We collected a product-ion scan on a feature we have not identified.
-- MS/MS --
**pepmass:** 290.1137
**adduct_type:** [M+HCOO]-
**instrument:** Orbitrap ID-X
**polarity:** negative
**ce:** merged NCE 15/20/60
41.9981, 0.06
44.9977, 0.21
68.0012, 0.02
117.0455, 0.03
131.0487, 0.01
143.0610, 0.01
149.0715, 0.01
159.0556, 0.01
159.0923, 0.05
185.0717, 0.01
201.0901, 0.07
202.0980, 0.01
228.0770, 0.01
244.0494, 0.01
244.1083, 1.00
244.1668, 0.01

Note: [M+HCOO]- assumed; M = 290.1137 - 44.9982 = 245.1155 Da.
Searched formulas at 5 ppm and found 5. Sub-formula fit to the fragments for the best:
C8H16ClN7 -0.3 ppm, 93%
C8H15F4N3O +1.5 ppm, 90%
C13H15N3O2 -3.8 ppm, 100%
No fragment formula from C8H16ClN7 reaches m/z 159.0923, yet C13H15N3O2 explains it as C10H11N2-.
Most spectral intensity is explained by C13H15N3O2; it sits at -3.8 ppm with RDBE 8.
Breaking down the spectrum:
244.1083 C13H14N3O2-, loss of formic acid from the adduct (CH2O2)
201.0901 C11H11N3O-, loss of C3H5O3
159.0923 C10H11N2-, loss of C4H5NO4
41.9981 CNO-, loss of C13H16N2O3; cyanate
Substructures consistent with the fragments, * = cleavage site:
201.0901 *Nc1ccc(C2=NNC(=O)CC2C)cc1
Class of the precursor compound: Benzenoids > Benzene and substituted derivatives > Anilides
Solution: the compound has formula C13H15N3O2 and SMILES CC(=O)Nc1ccc(C2=NNC(=O)CC2C)cc1.
